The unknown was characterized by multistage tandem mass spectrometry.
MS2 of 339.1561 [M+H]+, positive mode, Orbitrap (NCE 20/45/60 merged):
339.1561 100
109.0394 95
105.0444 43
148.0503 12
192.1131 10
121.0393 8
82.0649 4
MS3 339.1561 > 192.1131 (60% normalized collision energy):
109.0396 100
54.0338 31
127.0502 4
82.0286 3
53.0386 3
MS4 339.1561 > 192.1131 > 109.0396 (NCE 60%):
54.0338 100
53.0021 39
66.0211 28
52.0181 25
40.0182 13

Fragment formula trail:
C17H19N6O2+ -(C7H5N3O)-> C10H14N3O+ -(C5H9N)-> C5H5N2O+
{"formula": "C17H18N6O2", "smiles": "Cn1nccc1C(=O)N1CCCCC1c1nc(-c2ccncc2)no1", "name": "4-{5-[1-(1-METHYL-1H-PYRAZOLE-5-CARBONYL)PIPERIDIN-2-YL]-1,2,4-OXADIAZOL-3-YL}PYRIDINE"}
